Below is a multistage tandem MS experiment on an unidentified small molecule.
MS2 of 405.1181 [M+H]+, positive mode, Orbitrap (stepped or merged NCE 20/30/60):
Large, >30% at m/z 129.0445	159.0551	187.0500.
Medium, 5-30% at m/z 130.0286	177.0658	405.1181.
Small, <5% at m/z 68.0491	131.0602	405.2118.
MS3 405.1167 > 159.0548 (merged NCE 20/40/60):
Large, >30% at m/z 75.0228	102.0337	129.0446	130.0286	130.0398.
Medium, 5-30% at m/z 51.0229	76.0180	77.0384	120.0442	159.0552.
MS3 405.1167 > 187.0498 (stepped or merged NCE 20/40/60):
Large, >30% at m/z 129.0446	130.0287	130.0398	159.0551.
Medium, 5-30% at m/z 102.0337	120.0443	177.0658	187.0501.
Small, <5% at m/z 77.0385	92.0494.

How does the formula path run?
C19H16F3N4O3+ -(C10H9F3N2O2)-> C9H7N2O+
C19H16F3N4O3+ -(C9H9F3N2O)-> C10H7N2O2+
formula: C19H15F3N4O3
smiles: O=C(Cn1cnc2ccccc2c1=O)N1CC(Oc2ccnc(C(F)(F)F)c2)C1
